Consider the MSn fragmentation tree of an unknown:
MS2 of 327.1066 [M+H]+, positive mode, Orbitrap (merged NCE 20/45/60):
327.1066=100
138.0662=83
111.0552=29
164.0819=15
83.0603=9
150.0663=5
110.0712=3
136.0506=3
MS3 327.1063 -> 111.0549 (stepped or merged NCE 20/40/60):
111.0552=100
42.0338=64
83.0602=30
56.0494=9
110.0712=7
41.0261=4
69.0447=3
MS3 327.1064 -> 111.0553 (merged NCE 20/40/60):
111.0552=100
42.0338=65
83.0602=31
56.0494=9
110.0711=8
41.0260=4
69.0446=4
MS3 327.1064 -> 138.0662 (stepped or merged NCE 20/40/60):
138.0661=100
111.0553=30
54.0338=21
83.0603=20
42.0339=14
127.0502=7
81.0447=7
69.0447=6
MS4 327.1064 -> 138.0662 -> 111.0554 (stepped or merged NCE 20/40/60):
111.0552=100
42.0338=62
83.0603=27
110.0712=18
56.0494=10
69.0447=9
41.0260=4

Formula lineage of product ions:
C14H14F3N4O2+ -(C9H7F3N2O)-> C5H7N2O+
C14H14F3N4O2+ -(C9H7F3N2O)-> C5H7N2O+
C14H14F3N4O2+ -(C8H6F3NO)-> C6H8N3O+ -(CHN)-> C5H7N2O+
- Elemental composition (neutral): C14H13F3N4O2
- Write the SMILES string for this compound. Cn1ccnc(N2CC(Oc3ccnc(C(F)(F)F)c3)C2)c1=O
